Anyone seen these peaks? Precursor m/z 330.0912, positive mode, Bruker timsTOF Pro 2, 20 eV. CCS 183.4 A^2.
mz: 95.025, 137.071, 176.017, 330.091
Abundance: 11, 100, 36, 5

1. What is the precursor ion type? [M+H]+
2. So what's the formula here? C16H15N3O3S
3. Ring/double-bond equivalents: 11
4. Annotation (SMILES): CC(C)n1ccc(C(=O)Nc2ccc3sc(C(=O)O)cc3c2)n1
5. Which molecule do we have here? 5-[1-(propan-2-yl)-1H-pyrazole-3-amido]-1-benzothiophene-2-carboxylic acid
